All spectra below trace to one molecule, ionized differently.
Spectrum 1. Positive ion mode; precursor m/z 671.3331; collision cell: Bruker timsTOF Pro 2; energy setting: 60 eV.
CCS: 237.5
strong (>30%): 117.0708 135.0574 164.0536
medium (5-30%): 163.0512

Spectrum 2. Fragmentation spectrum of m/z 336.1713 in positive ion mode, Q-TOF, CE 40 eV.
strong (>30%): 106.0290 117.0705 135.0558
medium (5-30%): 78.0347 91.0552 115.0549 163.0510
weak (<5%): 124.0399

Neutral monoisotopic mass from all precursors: 335.1629 from 671.3331 as [2M+H]+, 335.1640 from 336.1713 as [M+H]+.
1. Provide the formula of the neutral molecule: C20H21N3O2
2. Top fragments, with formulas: from the [M+H]+ precursor, 135.0558 C7H7N2O+; 117.0705 C9H9+; 115.0549 C9H7+; 106.0290 C6H4NO+; 78.0347 C5H4N+
3. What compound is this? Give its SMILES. O=C(NCC(=O)N(C1CC1)C1CCc2ccccc21)c1ccccn1
